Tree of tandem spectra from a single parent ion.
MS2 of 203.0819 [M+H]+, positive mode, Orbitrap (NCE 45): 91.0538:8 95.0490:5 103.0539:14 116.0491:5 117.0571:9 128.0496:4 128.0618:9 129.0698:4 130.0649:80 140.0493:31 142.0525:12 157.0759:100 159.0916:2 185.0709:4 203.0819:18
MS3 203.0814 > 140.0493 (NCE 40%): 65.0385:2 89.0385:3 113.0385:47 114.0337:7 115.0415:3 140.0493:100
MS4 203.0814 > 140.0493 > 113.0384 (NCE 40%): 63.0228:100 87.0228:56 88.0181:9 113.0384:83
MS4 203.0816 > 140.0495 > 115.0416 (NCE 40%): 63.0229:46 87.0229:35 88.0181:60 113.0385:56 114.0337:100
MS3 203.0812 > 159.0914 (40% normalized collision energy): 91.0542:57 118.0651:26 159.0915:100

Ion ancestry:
C11H11N2O2+ -(CH5NO2)-> C10H6N+ -(CHN)-> C9H5+
C11H11N2O2+ -(CH5NO2)-> C10H6N+ -(C2H)-> C8H5N+
C11H11N2O2+ -(CO2)-> C10H11N2+
1. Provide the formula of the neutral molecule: C11H10N2O2
2. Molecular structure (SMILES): O=C(O)Cc1cn[nH]c1-c1ccccc1
